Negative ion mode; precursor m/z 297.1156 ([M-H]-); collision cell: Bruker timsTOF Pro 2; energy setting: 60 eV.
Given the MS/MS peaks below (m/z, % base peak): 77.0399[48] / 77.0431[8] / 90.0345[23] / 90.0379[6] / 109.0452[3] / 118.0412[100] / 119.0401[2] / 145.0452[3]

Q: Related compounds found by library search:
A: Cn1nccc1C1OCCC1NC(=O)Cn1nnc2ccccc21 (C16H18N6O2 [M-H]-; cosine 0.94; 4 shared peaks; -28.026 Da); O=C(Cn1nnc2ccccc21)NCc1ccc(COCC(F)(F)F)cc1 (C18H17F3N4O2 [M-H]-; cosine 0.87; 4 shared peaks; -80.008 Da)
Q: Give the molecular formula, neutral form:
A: C16H15FN4O
Q: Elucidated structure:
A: O=C(Cn1nnc2ccccc21)NCCc1cccc(F)c1
